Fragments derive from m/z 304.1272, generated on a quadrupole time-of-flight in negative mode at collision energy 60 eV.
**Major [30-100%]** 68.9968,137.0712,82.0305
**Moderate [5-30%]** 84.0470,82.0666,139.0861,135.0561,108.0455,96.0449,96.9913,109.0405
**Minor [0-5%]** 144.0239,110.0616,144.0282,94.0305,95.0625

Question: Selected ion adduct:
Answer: [M-H]-
Question: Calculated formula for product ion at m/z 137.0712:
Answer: C7H9N2O-
Question: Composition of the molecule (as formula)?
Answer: C13H18F3N3O2
Question: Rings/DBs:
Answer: 5
Question: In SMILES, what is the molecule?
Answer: O=C(NC(C1CC1)C(F)(F)F)N1CCN2C(=O)CCC2C1
